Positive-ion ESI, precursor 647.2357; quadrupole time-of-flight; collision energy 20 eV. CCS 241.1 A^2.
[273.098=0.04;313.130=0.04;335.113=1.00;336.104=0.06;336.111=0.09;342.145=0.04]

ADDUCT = [2M+Na]+
FORMULA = C16H16N4O3
SMILES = CC(C)(C(=O)O)n1cc(NC(=O)c2cccc(CC#N)c2)cn1
NAME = 2-{4-[3-(cyanomethyl)benzamido]-1H-pyrazol-1-yl}-2-methylpropanoic acid
